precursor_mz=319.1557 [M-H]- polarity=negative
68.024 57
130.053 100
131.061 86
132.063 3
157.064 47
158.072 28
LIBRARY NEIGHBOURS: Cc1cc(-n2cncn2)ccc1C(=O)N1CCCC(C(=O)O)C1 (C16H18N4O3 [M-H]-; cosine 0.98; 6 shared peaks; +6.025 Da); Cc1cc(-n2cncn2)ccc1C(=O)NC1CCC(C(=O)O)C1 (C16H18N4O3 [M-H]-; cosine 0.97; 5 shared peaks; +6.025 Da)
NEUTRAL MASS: 320.1637
CANDIDATE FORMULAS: C19H20N4O (-2.3 ppm), C13H25ClN4O3 (+4.6 ppm), C15H28O5S (-8.6 ppm); 30 CHNOPSFCl formulas within 10 ppm
FORMULA: C19H20N4O
FRAGMENTS: 158.072 C9H8N3-, 68.024 C2H2N3-
SMILES: Cc1cc(-n2cncn2)ccc1C(=O)Nc1ccc(C(C)C)cc1
NAME: 2-methyl-N-[4-(propan-2-yl)phenyl]-4-(1H-1,2,4-triazol-1-yl)benzamide
INSTRUMENT: Bruker timsTOF Pro 2
COLLISION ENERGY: 60 eV
CCS: 198.6
